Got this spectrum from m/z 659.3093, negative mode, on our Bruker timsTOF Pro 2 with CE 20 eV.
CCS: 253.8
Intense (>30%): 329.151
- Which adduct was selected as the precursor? [2M-H]-
- Molecular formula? C18H22N2O4
- Give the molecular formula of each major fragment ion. 329.151 C18H21N2O4-
